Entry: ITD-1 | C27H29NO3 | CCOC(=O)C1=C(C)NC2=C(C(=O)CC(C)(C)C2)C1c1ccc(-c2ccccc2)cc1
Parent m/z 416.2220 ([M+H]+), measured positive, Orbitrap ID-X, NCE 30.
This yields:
peakList = [
    (262.1443, 100, "C15H20NO3+"),
    (234.1131, 14, "C13H16NO3+"),
    (119.0855, 3, "C9H11+")
]
